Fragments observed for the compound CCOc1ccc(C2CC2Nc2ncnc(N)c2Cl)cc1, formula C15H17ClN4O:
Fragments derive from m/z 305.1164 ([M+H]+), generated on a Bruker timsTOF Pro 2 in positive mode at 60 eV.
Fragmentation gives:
mz_array = { 77.039, 79.055, 103.055, 105.070, 107.050, 115.055, 131.050, 133.065 };
intensity_array = { 416, 411, 409, 999, 231, 260, 129, 252 };
CCS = 183.3
